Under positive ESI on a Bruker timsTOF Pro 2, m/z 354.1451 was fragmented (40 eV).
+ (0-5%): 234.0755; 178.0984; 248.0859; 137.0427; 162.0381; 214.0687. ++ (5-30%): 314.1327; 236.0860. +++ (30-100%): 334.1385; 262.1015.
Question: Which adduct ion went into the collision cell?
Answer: [M+H]+
Question: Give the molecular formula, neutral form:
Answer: C17H21F2N3OS
Question: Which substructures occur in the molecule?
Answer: thiazole
Question: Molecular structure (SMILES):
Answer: CCc1n[nH]c(=O)c(-c2nc(C3CCC(F)(F)CC3)cs2)c1CC
Question: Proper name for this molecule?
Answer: 4-[4-(4,4-difluorocyclohexyl)-1,3-thiazol-2-yl]-5,6-diethyl-2,3-dihydropyridazin-3-one
